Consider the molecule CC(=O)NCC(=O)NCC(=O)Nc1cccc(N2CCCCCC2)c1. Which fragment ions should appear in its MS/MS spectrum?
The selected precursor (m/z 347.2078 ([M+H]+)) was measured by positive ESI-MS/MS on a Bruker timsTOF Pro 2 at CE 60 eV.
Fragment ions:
72.045/9(C3H6NO+) 92.050/16(C6H6N+) 93.058/17(C6H7N+) 94.065/7(C6H8N+) 100.040/11(C4H6NO2+) 108.069/10(C6H8N2+) 109.077/29 118.066/10(C8H8N+) 121.077/78(C7H9N2+) 133.077/13(C8H9N2+) 134.084/9(C8H10N2+) 135.092/8(C8H11N2+) 174.129/46(C12H16N+) 189.139/17(C12H17N2+) 191.155/100(C12H19N2+) 203.154/8(C13H19N2+)
